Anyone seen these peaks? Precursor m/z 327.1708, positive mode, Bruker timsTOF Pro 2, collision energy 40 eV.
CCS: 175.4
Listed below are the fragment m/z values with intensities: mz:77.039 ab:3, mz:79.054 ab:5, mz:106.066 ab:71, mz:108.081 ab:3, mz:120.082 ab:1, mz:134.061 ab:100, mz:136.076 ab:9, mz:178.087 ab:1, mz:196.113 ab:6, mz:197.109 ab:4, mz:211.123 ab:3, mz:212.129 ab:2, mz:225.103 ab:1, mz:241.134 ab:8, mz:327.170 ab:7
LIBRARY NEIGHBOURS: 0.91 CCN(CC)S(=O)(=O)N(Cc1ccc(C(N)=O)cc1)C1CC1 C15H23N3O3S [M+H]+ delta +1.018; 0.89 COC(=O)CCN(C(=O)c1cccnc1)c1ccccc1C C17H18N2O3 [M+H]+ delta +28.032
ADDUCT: [M+H]+
NEUTRAL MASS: 326.1630
FORMULA: C19H22N2O3
FRAGMENTS: 136.076 C8H10NO+; 134.061 C8H8NO+; 106.066 C7H8N+
DIAGNOSTIC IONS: 77.039 = phenyl
RDBE: 10
SMILES: n1c(C)ccc(C(=O)N(CCC(=O)OC)c2ccccc2C)c1C
